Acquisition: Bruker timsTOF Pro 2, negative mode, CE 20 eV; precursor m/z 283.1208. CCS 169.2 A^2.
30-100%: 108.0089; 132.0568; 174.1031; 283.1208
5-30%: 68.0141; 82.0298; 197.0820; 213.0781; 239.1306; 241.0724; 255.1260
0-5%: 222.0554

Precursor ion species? [M-H]-. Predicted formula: C15H16N4O2. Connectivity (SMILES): CC(C)n1c(NC(=O)Cc2ccon2)nc2ccccc21. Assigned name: 2-(1,2-oxazol-3-yl)-N-[1-(propan-2-yl)-1H-1,3-benzodiazol-2-yl]acetamide.
